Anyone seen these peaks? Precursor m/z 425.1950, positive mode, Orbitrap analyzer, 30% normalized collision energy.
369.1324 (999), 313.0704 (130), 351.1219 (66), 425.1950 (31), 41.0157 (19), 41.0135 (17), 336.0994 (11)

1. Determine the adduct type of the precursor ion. [M+H]+
2. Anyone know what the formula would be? C25H28O6
3. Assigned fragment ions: 369.1324 C21H21O6+, 351.1219 C21H19O5+, 313.0704 C17H13O6+
4. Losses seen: C4H8 (butene) to 369.1324
5. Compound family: Benzopyrans
6. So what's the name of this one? Cowaxanthone B
7. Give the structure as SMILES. c1(O)c(CC=C(C)C)c(O)cc2oc3cc(OC)c(OC)c(CC=C(C)C)c3c(=O)c12
8. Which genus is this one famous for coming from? Garcinia
